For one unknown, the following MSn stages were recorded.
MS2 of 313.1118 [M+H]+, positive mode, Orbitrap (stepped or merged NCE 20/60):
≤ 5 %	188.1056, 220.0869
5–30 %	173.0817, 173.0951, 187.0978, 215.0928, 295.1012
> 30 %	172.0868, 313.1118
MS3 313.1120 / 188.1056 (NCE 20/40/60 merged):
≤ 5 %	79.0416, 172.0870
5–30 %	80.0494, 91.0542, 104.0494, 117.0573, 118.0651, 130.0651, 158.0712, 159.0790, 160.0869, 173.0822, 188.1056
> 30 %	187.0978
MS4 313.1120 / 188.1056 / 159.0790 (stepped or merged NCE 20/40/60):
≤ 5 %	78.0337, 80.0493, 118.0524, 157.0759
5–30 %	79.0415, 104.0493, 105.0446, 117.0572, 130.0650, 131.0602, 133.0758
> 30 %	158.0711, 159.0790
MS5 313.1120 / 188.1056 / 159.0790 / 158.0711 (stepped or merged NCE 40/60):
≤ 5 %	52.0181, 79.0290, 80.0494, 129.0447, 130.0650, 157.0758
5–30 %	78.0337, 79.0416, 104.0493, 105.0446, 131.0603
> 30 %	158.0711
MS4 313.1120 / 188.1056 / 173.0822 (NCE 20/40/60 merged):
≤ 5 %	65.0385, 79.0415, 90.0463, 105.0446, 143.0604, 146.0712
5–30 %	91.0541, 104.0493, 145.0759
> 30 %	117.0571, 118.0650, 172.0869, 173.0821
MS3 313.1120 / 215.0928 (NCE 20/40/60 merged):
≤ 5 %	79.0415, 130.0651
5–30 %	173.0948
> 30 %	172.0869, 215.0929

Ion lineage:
C16H17N4OS+, minus C6H5OS gives C10H12N4+, minus CH3N gives C9H9N3+, minus H gives C9H8N3+
C16H17N4OS+, minus C6H5OS gives C10H12N4+, minus CH3 gives C9H9N4+
C16H17N4OS+, minus C5H6S gives C11H11N4O+
Candidate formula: C16H16N4OS
Identify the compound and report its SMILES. Cn1nc(-c2ccncc2)cc1CNC(=O)Cc1cccs1
